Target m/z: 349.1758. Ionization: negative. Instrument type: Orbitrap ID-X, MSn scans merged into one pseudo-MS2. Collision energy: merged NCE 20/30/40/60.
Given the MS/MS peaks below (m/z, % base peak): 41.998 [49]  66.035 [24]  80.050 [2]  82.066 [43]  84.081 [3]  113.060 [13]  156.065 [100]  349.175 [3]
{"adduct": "[M-H]-", "neutral_mass": "350.1842", "formula": "C18H26N2O5", "fragments": "156.065 C7H10NO3-, 113.060 C6H9O2-, 82.066 C5H8N-, 66.035 C4H4N-, 41.998 CNO-", "class": "Organic acids and derivatives > Carboxylic acids and derivatives", "smiles": "COc1cc2c(cc1OC)CN(C(=O)NC(CC(C)C)C(=O)O)CC2"}
